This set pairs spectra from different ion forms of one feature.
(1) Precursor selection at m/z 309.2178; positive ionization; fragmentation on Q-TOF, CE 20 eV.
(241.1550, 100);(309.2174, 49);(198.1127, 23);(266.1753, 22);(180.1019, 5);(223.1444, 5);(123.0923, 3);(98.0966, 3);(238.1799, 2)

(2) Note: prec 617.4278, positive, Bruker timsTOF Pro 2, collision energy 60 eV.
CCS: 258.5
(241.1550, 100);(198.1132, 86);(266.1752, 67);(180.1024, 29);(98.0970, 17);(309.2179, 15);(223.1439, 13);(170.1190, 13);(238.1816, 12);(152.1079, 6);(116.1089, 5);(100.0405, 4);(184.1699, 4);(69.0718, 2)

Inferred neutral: 308.2105 from 309.2178 as [M+H]+; 308.2103 from 617.4278 as [2M+H]+
FORMULA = C17H28N2O3
FRAGMENTS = from the [M+H]+ precursor, 266.1753 C15H24NO3+; 241.1550 C12H21N2O3+; 223.1444 C12H19N2O2+; 198.1127 C10H16NO3+; 180.1019 C10H14NO2+
NAME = 4-{4-[(cyclopentyloxy)methyl]piperidine-1-carbonyl}-1-methylpyrrolidin-2-one
SMILES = CN1CC(C(=O)N2CCC(COC3CCCC3)CC2)CC1=O
